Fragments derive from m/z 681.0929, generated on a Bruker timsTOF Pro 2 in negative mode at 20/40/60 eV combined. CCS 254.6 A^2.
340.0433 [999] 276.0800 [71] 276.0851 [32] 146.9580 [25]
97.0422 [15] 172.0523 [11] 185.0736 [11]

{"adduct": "[2M-H]-", "formula": "C13H15N3O4S2", "smiles": "S1(=O)(=O)c2sccc2C(NC(=O)c2cc(O)n(C)n2)CC1C"}
